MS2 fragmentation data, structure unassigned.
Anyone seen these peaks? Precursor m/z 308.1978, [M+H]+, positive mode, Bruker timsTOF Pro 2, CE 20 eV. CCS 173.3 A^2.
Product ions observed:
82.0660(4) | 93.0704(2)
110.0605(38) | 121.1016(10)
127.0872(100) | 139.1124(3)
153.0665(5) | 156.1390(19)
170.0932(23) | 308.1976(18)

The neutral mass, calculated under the [M+H]+ assumption, is 308.1978 - 1.0073 = 307.1905 Da.
Note: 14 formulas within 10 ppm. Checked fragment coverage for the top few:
C9H25N9OS +0.8 ppm, 84%
C16H25N3O3 +3.0 ppm, 98%
C10H26N7O2P +6.4 ppm, 96%
C9H22FN9O2 +8.1 ppm, 96%
Tie-break: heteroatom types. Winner C16H25N3O3 (+3.0 ppm, RDBE 6); runner-up C10H26N7O2P needs more element kinds.
Assign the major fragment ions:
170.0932 C7H12N3O2+, loss of C9H14O
156.1390 C9H18NO+, loss of C7H8N2O2
153.0665 C7H9N2O2+, loss of C9H17NO
139.1124 C9H15O+, loss of C7H11N3O2
127.0872 C6H11N2O+, loss of C10H15NO2
121.1016 C9H13+, loss of C7H13N3O3
110.0605 C6H8NO+, loss of C10H18N2O2
82.0660 C5H8N+, loss of C11H18N2O3
ID: CCc1nc(CNC(=O)NC2CCOC23CCCCC3)co1  FORMULA: C16H25N3O3
